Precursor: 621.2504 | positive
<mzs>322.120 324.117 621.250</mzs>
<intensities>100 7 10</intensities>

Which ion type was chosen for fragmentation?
[2M+Na]+
Suggest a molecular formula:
C13H21N3O3S
Identify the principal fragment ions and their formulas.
322.120 C13H21N3NaO3S+
Instrument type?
Bruker timsTOF Pro 2
Which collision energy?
20 eV
Collision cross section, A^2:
249.1
